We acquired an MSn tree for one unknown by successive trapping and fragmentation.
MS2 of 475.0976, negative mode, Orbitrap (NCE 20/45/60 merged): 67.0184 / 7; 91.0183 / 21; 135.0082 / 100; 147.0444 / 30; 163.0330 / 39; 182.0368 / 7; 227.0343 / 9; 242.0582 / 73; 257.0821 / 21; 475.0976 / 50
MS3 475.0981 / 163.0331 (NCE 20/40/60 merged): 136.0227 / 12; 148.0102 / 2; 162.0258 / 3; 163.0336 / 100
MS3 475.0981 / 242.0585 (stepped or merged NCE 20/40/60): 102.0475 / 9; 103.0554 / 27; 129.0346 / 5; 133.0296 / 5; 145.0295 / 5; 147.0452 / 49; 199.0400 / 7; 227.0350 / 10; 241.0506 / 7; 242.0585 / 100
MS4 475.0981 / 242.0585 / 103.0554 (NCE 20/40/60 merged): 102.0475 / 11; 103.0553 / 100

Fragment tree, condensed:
C25H19N2O6S-, minus C17H12O6 gives C8H7N2S-
C25H19N2O6S-, minus C11H9N2O2S gives C14H10O4-, minus C6H3O4 gives C8H7-
Q: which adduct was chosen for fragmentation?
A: [M-H]-
Q: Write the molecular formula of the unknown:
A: C25H20N2O6S
Q: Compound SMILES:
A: COc1ccc(OC)c(C2C(C(=O)c3ccco3)=C(O)C(=O)N2c2nc3ccc(C)cc3s2)c1
